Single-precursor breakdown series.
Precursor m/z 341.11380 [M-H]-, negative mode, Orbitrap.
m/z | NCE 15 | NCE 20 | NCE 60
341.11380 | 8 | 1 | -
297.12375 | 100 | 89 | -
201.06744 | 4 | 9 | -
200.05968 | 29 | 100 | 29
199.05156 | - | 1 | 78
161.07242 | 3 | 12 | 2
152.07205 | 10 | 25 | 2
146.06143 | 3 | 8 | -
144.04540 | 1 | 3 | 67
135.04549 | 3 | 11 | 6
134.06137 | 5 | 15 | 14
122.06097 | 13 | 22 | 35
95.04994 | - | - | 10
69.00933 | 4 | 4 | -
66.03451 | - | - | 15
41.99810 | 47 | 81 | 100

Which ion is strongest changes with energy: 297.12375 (C17H17N2O3-) at the low end, 41.99810 (CNO-) at the high end.
Peak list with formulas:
297.12375 C17H17N2O3-; 200.05968 C11H8N2O2-; 199.05156 C11H7N2O2-; 161.07242 C9H9N2O-; 152.07205 C8H10NO2-; 144.04540 C9H6NO-; 135.04549 C8H7O2-; 134.06137 C8H8NO-
What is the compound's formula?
C18H18N2O5
SMILES:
O=C(NC(C(=O)O)c1ccc2c(c1)CCO2)c1noc2c1CCCC2
